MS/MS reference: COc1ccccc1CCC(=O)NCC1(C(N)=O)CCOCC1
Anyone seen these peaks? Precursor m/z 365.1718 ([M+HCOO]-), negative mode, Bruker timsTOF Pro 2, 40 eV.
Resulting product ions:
m/z 80.050[4] (C5H6N-), 98.060[8] (C5H8NO-), 108.045[9] (C6H6NO-), 110.061[81] (C6H8NO-), 126.056[25] (C6H8NO2-), 128.071[100] (C6H10NO2-), 146.062[3] (C9H8NO-), 147.045[3] (C9H7O2-), 157.098[21] (C7H13N2O2-), 269.127[4] (C16H17N2O2-), 301.157[32] (C17H21N2O3-), 319.167[12] (C17H23N2O4-).
Ion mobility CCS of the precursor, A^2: 184.1
